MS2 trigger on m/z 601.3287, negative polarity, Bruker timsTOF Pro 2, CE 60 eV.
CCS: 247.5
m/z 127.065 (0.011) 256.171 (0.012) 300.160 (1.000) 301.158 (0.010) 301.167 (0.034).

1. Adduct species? [2M-H]-
2. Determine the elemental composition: C18H23NO3
3. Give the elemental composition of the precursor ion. C36H45N2O6-
4. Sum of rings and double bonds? 8
5. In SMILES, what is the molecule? CC1(C(=O)N2CCC(C(=O)O)CC2)CCCc2ccccc21
6. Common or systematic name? 1-(1-methyl-1,2,3,4-tetrahydronaphthalene-1-carbonyl)piperidine-4-carboxylic acid
